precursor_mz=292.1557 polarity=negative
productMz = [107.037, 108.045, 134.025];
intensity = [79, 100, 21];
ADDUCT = [M-H]-
CANDIDATE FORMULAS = C16H23NO4 (+0.9 ppm), C13H24FNO5 (-3.0 ppm), C11H24ClN5O2 (+3.8 ppm); 14 CHNOPSFCl formulas within 10 ppm
FORMULA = C16H23NO4
PRECURSOR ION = C16H22NO4-
FRAGMENTS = 134.025 C7H4NO2-, 108.045 C6H6NO-, 107.037 C6H5NO-
RDBE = 6
SMILES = CCOc1ccccc1NC(=O)CC(C)(C(=O)O)C(C)C
NAME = 2-{[(2-ethoxyphenyl)carbamoyl]methyl}-2,3-dimethylbutanoic acid
INSTRUMENT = Bruker timsTOF Pro 2
COLLISION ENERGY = 60 eV
CCS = 168.8
